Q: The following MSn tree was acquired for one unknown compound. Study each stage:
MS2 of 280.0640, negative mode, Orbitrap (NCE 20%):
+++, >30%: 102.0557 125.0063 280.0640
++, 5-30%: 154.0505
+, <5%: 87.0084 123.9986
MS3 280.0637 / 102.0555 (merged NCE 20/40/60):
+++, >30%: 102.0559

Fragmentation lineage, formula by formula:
C13H14NO4S-, minus C9H6O2S gives C4H8NO2-
ADDUCT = [M-H]-
FORMULA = C13H15NO4S
SMILES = CC(C)(NC(=O)C1CSc2ccccc2O1)C(=O)O
